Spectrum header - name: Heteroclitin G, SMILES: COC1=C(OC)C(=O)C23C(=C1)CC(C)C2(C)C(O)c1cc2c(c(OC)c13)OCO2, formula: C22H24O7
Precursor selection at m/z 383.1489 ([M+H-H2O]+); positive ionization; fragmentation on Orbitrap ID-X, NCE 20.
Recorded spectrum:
   mass/charge             RA     annotation
      165.0542              4        C9H9O3+
      298.0837              5      C17H14O5+
      313.1068             36      C18H17O5+
      325.1426              4      C20H21O4+
      326.0781              9      C18H14O6+
      341.1014            100      C19H17O6+
      355.1531             14      C21H23O5+
      383.1482              3      C22H23O6+
